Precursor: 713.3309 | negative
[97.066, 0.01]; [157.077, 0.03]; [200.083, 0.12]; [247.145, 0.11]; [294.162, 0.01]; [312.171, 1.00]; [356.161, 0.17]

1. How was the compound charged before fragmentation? [2M-H]-
2. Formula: C19H23N3O4
3. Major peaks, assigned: 356.161 C19H22N3O4-, 312.171 C18H22N3O2-, 200.083 C11H10N3O-
4. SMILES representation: Cc1c(C(=O)O)cnn1-c1ccc(C(=O)NCC2CCCCC2O)cc1
5. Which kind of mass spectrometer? Bruker timsTOF Pro 2
6. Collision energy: 60 eV
7. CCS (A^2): 273.8
